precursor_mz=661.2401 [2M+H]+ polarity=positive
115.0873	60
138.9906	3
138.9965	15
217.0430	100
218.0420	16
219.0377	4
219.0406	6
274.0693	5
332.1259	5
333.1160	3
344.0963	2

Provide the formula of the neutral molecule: C16H18N4O2S
How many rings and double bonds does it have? 10
Best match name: 2-{[(4-benzyl-1,3-thiazol-2-yl)carbamoyl]amino}-N-cyclopropylacetamide
Best-matching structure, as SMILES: O=C(CNC(=O)Nc1nc(Cc2ccccc2)cs1)NC1CC1
Instrument: Bruker timsTOF Pro 2
Which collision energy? stepped 20/40/60 eV
Collision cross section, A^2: 255.8
